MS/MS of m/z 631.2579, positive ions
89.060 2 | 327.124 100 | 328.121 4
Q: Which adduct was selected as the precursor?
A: [2M+Na]+
Q: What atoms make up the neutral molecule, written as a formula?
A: C15H17FN4O2
Q: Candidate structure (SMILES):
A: N#Cc1cc(NCC(=O)N2CCCC(C(N)=O)C2)ccc1F
Q: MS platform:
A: Bruker timsTOF Pro 2
Q: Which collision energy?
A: 40 eV
Q: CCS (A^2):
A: 227.4
